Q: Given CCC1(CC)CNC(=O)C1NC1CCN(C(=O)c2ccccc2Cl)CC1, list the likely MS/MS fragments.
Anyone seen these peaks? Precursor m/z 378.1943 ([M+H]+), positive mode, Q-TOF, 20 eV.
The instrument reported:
m/e = 100.113, 138.995, 157.134, 169.134, 210.069, 222.068, 321.173, 378.195
Height = 3, 16, 8, 22, 4, 37, 25, 100
